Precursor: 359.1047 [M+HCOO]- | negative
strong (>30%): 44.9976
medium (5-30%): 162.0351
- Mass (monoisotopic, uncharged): 314.1067
- Give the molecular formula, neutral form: C17H15FN2O3
- Tentative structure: Cc1cc(C(=O)NCc2cc(-c3ccc(F)cc3)on2)c(C)o1
- Instrument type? Orbitrap ID-X
- CE: 20% (normalized)
